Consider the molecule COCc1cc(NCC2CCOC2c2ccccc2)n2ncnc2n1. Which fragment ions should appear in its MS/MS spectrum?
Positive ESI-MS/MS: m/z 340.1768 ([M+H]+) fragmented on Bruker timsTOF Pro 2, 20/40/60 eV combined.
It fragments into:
ProductMz	abundance
77.0390	0.03
79.0544	0.03
80.0246	0.05
91.0546	0.07
105.0339	0.03
106.0401	0.03
107.0356	0.21
128.0622	0.03
131.0861	0.04
133.0515	0.07
143.0859	0.02
148.0623	0.04
160.0624	0.36
161.0696	0.19
165.0775	0.06
180.0882	0.02
192.0887	1.00
340.1777	0.82
Collision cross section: 178.9
